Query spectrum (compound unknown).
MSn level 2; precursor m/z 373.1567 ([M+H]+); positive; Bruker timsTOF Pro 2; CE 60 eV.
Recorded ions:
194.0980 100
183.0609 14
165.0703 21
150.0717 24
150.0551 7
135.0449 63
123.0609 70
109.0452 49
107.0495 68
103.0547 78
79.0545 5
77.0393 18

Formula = C20H21FN2O4
Smiles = O=C(O)c1ccc(CNC(=O)C(c2ccccc2F)N2CCOCC2)cc1
